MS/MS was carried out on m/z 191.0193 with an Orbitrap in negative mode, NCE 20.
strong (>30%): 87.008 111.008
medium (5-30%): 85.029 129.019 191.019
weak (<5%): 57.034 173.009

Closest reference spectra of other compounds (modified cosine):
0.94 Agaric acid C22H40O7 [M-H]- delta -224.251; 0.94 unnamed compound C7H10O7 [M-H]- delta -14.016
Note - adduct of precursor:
[M-H]-
Monoisotopic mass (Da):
192.0270
Chemical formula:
C6H8O7
Annotated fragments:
129.019 C5H5O4-; 111.008 C5H3O3-; 87.008 C3H3O3-; 85.029 C4H5O2-; 57.034 C3H5O-
Any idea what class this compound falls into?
Tricarboxylic acids and derivatives
SMILES:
O=C(O)CC(O)(CC(=O)O)C(=O)O
What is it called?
citric acid
Which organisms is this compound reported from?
Caenorhabditis elegans, Aronia melanocarpa, Vaccinium macrocarpon, among others
